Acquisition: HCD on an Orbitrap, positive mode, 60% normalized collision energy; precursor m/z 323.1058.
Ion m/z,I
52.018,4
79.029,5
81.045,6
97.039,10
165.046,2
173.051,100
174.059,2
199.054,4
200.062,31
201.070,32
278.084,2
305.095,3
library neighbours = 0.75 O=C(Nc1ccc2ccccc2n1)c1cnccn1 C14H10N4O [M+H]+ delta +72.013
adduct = [M+H]+
formula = C16H11FN6O
rdbe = 14
class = Diazanaphthalenes / Benzodiazines
groups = amide, benzene ring, aryl fluoride
smiles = O=C(NNc1nc2cc(F)ccc2n2cccc12)c1cnccn1
